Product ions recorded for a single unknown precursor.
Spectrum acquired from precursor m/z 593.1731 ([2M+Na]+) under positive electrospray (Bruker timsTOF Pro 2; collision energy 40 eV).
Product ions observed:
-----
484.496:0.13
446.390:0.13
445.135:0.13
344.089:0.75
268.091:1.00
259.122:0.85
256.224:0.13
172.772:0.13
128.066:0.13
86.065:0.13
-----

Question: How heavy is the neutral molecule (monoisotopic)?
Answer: 285.0932
Question: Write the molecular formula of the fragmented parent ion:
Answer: C28H34Cl2F2N2NaO4+
Question: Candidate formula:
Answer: C14H17ClFNO2
Question: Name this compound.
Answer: 2-[1-(3-chloro-4-fluorobenzoyl)pyrrolidin-2-yl]propan-2-ol
Question: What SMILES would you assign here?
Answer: CC(C)(O)C1CCCN1C(=O)c1ccc(F)c(Cl)c1
